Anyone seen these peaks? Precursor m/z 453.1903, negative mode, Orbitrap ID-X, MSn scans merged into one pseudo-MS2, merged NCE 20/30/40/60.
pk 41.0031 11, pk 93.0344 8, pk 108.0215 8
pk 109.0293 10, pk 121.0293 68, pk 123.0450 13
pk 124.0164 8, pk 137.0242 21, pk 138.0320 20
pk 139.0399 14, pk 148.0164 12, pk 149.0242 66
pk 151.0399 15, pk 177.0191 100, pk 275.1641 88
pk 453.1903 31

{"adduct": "[M-H]-", "candidate_formulas": "C18H35Cl2F3N2O3 (-0.2 ppm), C19H35O10P (+1.7 ppm), C14H27F5N6O5 (+2.8 ppm), C26H30O7 (-3.5 ppm), C23H30F3N2O2P (-4.7 ppm); 97 CHNOPSFCl formulas within 5 ppm", "formula": "C26H30O7", "class": "Phenylpropanoids and polyketides > Flavonoids > Flavans", "np_class": "Shikimates and Phenylpropanoids / Flavonoids / Dihydroflavonols", "smiles": "C=C(C)C(CC=C(C)C)Cc1c(O)cc(OC)c2c1OC(c1ccc(O)cc1O)C(O)C2=O", "name": "Kushenol I", "main_family": "Fabaceae"}
